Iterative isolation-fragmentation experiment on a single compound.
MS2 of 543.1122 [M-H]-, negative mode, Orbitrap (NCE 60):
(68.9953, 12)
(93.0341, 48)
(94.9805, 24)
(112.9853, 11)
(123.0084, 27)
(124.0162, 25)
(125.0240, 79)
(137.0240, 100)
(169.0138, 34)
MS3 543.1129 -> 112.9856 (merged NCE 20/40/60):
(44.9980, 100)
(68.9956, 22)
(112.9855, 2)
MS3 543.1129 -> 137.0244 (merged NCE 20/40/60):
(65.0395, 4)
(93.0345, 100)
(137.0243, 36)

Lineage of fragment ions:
C26H23O13- -(C19H18O10)-> C7H5O3-
Q: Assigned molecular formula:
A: C26H24O13
Q: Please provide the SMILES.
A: O=C(OCC1OC(Oc2ccc(O)cc2)C(OC(=O)c2cc(O)c(O)c(O)c2)C(O)C1O)c1ccc(O)cc1
Q: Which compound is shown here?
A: hyemaloside B
